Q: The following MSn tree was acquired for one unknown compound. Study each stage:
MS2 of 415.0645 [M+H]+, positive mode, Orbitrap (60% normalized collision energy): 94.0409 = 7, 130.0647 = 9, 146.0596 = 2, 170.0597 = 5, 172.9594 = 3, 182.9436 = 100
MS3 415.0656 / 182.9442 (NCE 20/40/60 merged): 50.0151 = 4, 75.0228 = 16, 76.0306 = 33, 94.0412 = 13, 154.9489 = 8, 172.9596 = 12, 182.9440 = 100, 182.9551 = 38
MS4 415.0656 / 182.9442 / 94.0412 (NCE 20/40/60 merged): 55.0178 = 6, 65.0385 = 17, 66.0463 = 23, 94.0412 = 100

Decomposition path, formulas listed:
C20H20BrN2O3+, minus C13H16N2O2 gives C7H4BrO+
Formula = C20H19BrN2O3
Class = Benzenoids / Benzene and substituted derivatives
Smiles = CCOC(=O)C(Cc1c[nH]c2ccccc12)NC(=O)c1ccccc1Br
